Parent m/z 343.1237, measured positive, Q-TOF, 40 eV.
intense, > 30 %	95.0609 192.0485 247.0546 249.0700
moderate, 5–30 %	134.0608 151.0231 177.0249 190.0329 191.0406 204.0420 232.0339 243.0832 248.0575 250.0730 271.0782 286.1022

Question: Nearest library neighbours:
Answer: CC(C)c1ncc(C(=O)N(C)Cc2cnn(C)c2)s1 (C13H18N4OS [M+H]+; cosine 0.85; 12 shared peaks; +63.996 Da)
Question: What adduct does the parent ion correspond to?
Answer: [M+H]+
Question: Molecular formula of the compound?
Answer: C17H18N4O2S
Question: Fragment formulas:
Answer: 249.0700 C12H13N2O2S+, 247.0546 C12H11N2O2S+, 192.0485 C10H10NOS+, 190.0329 C10H8NOS+, 95.0609 C5H7N2+
Question: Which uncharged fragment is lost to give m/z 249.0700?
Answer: C5H6N2
Question: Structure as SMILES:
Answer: O=C(c1cnc(-c2ccc(OC)cc2)s1)N(C)Cc1cnn(C)c1
Question: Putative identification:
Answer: 2-(4-methoxyphenyl)-N-methyl-N-[(1-methyl-1H-pyrazol-4-yl)methyl]-1,3-thiazole-5-carboxamide
